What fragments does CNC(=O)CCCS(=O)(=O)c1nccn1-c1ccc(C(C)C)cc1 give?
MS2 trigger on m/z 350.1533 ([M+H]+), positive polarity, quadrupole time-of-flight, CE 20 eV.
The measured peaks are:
strong (>30%): 100.076 187.123 350.154
medium (5-30%): 319.112
weak (<5%): 164.038 255.149
CCS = 185.1
